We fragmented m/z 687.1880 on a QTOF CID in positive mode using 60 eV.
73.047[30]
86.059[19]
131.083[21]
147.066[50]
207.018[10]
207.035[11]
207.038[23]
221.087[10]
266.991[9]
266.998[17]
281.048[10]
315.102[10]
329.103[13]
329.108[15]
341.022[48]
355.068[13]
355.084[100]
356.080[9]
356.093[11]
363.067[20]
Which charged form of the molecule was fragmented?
[2M+Na]+
Proposed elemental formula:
C14H15F3N2O4
How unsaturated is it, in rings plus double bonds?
7
Known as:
4-{2-[4-(trifluoromethoxy)phenyl]acetyl}morpholine-2-carboxamide
What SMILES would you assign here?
NC(=O)C1CN(C(=O)Cc2ccc(OC(F)(F)F)cc2)CCO1
